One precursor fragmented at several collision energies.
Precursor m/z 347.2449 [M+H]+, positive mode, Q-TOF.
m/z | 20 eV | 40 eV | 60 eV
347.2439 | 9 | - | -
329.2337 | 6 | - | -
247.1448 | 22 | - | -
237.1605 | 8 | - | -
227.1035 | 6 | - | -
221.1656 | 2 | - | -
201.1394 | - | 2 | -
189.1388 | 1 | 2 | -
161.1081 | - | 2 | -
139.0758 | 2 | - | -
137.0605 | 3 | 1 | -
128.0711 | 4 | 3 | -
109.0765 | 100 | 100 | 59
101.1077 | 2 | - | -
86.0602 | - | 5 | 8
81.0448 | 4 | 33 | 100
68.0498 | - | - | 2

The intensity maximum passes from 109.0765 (C6H9N2+) at low energy to 81.0448 (C4H5N2+) at high energy.
{"fragments": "109.0765 C6H9N2+; 81.0448 C4H5N2+", "formula": "C19H30N4O2", "name": "1-[(1-ethyl-1H-pyrazol-4-yl)methyl]-4-[(2S,3R)-2-(prop-1-en-2-yl)oxolane-3-carbonyl]-1,4-diazepane", "smiles": "C=C(C)C1OCCC1C(=O)N1CCCN(Cc2cnn(CC)c2)CC1"}
